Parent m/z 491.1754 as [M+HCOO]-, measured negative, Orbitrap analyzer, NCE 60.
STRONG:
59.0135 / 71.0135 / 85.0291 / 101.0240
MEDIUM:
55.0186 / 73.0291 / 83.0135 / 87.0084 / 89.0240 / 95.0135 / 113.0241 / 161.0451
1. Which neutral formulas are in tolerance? C21H31FO7S (-0.6 ppm), C12H28ClF5N8S (+1.3 ppm), C20H30O11 (-3.6 ppm), C22H24F6N2O (-4.7 ppm); 103 CHNOPSFCl formulas within 5 ppm
2. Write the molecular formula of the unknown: C20H30O11
3. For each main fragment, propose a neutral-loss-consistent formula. 113.0241 C5H5O3-; 101.0240 C4H5O3-; 89.0240 C3H5O3-; 85.0291 C4H5O2-; 83.0135 C4H3O2-; 73.0291 C3H5O2-; 71.0135 C3H3O2-; 59.0135 C2H3O2-
4. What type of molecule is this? Organooxygen compounds / Carbohydrates and carbohydrate conjugates
5. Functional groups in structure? alcohol, glycoside, benzene ring
6. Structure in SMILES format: OCC1OC(OC2C(OCCc3ccccc3)OC(CO)C(O)C2O)C(O)C(O)C1O
7. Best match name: Phenethyl sophoroside
